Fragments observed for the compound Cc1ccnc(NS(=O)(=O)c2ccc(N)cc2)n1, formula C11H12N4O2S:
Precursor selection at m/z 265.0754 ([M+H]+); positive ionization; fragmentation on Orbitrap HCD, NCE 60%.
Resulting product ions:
{65.038, 38}, {67.029, 3}, {68.049, 3}, {79.021, 2}, {80.049, 8}, {81.045, 9} "C4H5N2+", {92.049, 100} "C6H6N+", {93.045, 2} "C5H5N2+", {93.057, 3} "C6H7N+", {108.044, 79}, {110.060, 18}, {110.071, 56} "C5H8N3+", {111.055, 2}, {156.012, 3} "C6H6NO2S+", {190.028, 3}, {199.098, 3}
